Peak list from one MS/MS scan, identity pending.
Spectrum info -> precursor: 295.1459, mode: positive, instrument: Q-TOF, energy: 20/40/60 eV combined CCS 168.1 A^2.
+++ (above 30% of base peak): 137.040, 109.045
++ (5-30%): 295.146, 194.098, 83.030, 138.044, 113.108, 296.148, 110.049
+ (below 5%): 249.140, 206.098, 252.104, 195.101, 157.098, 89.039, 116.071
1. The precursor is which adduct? [M+H]+
2. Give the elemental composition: C15H19FN2O3
3. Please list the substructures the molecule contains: carboxylic acid, amide, tertiary amine, benzene ring, aryl fluoride
4. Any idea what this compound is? 2-[4-(4-fluoro-3-methylbenzoyl)-1,4-diazepan-1-yl]acetic acid
5. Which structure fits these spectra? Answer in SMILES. Cc1cc(C(=O)N2CCCN(CC(=O)O)CC2)ccc1F
